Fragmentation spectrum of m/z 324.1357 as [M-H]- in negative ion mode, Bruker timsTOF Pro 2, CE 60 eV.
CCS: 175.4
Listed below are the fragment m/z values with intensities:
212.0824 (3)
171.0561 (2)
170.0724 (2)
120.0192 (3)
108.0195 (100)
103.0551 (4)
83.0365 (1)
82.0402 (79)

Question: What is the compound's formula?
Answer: C18H19N3O3
Question: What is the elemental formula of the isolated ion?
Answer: C18H18N3O3-
Question: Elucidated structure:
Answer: O=C1OC(C(=O)Nc2ccnn2C2CCCC2)Cc2ccccc21
